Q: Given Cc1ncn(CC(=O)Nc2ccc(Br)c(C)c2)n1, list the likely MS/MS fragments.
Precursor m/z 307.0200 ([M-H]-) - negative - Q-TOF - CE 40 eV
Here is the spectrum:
78.9191, 100
82.0411, 43
122.0364, 27
183.9783, 17
307.0245, 15
96.0566, 11
209.9566, 5
Collision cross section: 165.0
